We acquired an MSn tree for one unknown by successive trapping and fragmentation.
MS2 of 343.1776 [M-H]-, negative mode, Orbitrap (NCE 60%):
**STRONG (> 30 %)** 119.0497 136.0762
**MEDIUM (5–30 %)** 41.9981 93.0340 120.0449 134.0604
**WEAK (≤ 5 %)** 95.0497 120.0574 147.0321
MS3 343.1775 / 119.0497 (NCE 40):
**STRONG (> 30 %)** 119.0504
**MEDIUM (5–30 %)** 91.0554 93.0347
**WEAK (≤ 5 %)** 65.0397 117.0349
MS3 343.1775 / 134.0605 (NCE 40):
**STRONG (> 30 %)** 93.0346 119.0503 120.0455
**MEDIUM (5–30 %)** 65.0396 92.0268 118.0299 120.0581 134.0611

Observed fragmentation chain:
C18H23N4O3-, minus C10H16N4O2 gives C8H7O-
C18H23N4O3-, minus C10H15N3O2 gives C8H8NO-
formula: C18H24N4O3
smiles: Cc1c(C2OCCC2NC(=O)NC(C)c2cccc(O)c2)cnn1C
